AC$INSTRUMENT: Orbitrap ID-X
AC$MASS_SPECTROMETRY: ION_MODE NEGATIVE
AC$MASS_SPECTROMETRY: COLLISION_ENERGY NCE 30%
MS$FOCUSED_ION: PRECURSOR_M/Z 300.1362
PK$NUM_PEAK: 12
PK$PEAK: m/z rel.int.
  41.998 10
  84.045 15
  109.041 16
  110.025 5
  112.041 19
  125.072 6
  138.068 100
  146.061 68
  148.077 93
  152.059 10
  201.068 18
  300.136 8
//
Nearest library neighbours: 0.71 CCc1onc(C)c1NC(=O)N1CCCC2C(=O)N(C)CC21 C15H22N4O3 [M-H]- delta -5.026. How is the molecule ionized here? [M-H]-. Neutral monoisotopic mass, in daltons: 301.1426. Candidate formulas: C9H25ClN5O2P (+0.1 ppm), C16H19N3O3 (+2.8 ppm), C15H24ClNO3 (-3.3 ppm), C14H21F2N3S (+3.5 ppm); 14 CHNOPSFCl formulas within 5 ppm. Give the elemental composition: C16H19N3O3. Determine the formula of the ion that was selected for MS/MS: C16H18N3O3-. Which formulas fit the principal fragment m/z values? 148.077 C9H10NO-, 146.061 C9H8NO-, 138.068 C6H8N3O-. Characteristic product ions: 41.998 = cyanate. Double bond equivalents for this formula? 9. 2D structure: CCc1onc(C)c1NC(=O)N1CCc2ccc(O)cc2C1.
